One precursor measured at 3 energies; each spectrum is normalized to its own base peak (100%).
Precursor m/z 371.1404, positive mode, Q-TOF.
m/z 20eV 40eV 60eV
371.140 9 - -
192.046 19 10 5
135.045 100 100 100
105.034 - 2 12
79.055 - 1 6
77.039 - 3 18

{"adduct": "[M+H]+", "fragments": "192.046 C10H7FNO2+, 77.039 C6H5+", "formula": "C20H19FN2O4", "smiles": "CCN(Cc1ccc2c(c1)OCO2)C(=O)c1cc2c(cc1F)NC(=O)CC2"}
